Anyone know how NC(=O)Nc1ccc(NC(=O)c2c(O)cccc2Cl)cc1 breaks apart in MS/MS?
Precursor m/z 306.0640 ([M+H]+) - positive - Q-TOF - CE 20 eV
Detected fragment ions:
306.065,0.64 "C14H13ClN3O3+"
289.038,0.99 "C14H10ClN2O3+"
154.990,0.26 "C7H4ClO2+"
152.082,1.00 "C7H10N3O+"
135.056,0.30 "C7H7N2O+"
107.061,0.13
